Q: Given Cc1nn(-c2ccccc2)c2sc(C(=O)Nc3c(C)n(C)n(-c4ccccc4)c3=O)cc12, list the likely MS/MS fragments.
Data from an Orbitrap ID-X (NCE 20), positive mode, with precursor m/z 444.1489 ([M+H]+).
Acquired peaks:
444.1484	18	C24H22N5O2S+
426.1382	38	C24H20N5OS+
241.0431	100	C13H9N2OS+
230.0926	8	C12H12N3O2+
